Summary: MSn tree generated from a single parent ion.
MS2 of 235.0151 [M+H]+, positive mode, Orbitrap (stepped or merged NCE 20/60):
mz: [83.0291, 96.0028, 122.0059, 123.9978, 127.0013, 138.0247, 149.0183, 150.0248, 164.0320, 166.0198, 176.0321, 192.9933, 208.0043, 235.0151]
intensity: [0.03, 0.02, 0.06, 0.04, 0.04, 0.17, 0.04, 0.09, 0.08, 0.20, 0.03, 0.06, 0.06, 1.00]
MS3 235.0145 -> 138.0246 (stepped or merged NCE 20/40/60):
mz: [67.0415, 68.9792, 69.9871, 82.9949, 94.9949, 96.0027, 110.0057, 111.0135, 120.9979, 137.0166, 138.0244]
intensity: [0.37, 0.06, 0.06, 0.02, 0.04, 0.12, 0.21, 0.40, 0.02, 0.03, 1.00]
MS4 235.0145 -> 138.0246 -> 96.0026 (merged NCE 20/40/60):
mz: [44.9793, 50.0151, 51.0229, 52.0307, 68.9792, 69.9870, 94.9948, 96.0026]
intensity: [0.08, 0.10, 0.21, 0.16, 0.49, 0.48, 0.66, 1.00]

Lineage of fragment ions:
C8H6F3N2OS+ -(C2F3O)-> C6H6N2S+ -(CH2N2)-> C5H4S+
{"formula": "C8H5F3N2OS", "name": "riluzole", "smiles": "FC(F)(F)Oc1ccc2nc(N)sc2c1"}
